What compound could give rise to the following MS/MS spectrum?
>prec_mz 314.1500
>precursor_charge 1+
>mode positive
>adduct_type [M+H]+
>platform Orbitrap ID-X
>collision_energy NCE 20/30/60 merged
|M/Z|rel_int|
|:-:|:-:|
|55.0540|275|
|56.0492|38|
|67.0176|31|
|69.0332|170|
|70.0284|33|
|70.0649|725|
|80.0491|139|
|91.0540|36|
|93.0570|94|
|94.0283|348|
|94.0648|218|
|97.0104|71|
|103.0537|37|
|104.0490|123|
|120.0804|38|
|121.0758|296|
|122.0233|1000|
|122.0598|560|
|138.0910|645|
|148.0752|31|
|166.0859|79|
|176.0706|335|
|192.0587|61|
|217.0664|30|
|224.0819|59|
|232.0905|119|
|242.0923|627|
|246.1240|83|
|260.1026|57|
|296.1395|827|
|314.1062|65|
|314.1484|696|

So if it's [M+H]+, the molecule itself is 314.1500 - 1.0073 = 313.1427 Da.
Formula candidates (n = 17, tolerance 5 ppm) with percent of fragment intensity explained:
C17H19N3O3 +0.3 ppm, 96%
C12H20ClN7O +3.0 ppm, 85%
C14H20FN3O4 -3.4 ppm, 87%
The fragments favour C17H19N3O3 (+0.3 ppm; RDBE 10).
Identify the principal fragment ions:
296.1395 C17H18N3O2+, loss of water (H2O)
242.0923 C13H12N3O2+, loss of C4H8O
176.0706 C10H10NO2+, loss of C7H10N2O
122.0598 C7H8NO+, loss of C10H12N2O2
122.0233 C6H4NO2+, loss of C11H16N2O
121.0758 C7H9N2+, loss of C10H11NO3
94.0283 C5H4NO+, loss of C12H16N2O2
Substructures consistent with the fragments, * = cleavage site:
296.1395 *C(CNC(=O)c1ccnc(OCC2CC2)c1)c1ccccn1
242.0923 *c1cc(C(=O)NCC(O)c2ccccn2)ccn1
176.0706 *C(=O)c1ccnc(OCC2CC2)c1
122.0598 *CC(O)c1ccccn1
Identified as O=C(NCC(O)c1ccccn1)c1ccnc(OCC2CC2)c1 (molecular formula C17H19N3O3).
